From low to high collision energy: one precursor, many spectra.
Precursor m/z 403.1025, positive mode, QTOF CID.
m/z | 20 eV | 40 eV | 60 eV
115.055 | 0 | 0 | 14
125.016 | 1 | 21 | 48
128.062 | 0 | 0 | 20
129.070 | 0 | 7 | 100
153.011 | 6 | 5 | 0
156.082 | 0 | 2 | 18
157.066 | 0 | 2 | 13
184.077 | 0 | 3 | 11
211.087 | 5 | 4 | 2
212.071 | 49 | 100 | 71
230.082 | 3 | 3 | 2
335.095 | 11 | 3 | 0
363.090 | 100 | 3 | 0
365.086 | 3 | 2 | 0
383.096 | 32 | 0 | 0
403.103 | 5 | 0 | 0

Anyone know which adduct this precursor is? [M+H]+. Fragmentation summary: 383.096 C21H17ClFN2O2+, 363.090 C21H16ClN2O2+, 212.071 C13H10NO2+. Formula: C21H17ClF2N2O2. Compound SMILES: Clc1ccc(C(F)(F)CNC(=O)c2cc(-c3ccccc3)c(C)[nH]c2=O)cc1.
